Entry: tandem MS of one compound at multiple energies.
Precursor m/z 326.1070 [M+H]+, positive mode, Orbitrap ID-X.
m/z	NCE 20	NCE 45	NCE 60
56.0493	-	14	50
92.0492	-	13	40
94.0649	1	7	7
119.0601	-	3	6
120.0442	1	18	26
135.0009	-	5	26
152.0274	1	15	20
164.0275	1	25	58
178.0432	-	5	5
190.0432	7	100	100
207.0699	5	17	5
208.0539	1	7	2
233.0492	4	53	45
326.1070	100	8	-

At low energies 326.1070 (C16H16N5OS+) dominates the spectrum; 190.0432 (C9H8N3S+) does so at high energies.
1. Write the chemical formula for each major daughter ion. 233.0492 C10H9N4OS+; 207.0699 C9H11N4S+; 190.0432 C9H8N3S+; 164.0275 C7H6N3S+; 152.0274 C6H6N3S+; 135.0009 C6H3N2S+; 120.0442 C7H6NO+; 92.0492 C6H6N+
2. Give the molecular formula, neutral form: C16H15N5OS
3. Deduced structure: O=C(Cc1cccnc1)NC1CN(c2ncnc3ccsc23)C1
